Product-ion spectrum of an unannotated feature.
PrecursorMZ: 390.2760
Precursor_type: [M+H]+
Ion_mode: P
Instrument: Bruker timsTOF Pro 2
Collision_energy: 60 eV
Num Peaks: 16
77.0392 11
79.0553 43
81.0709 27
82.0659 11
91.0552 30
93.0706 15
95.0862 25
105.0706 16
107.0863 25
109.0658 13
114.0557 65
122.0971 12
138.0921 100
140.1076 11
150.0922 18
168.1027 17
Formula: C22H35N3O3
Smiles: CC(C)Oc1ccc(C(CNC(=O)N2CCC3(CCCOC3)C2)N(C)C)cc1
